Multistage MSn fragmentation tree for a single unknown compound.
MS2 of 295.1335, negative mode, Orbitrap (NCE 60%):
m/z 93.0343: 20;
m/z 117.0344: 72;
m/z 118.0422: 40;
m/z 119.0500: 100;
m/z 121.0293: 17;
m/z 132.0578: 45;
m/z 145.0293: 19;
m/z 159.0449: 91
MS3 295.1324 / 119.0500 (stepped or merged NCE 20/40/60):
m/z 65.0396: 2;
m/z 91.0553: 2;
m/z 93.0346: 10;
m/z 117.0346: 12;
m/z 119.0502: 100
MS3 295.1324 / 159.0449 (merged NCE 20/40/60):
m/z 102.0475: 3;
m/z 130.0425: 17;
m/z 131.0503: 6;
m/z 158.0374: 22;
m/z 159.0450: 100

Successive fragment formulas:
C19H19O3-, minus C11H12O2 gives C8H7O-
C19H19O3-, minus C9H12O gives C10H7O2-
Question: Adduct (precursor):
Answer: [M-H]-
Question: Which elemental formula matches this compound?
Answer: C19H20O3
Question: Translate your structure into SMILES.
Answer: O=C(C=Cc1ccc(O)cc1)CCCCc1ccc(O)cc1
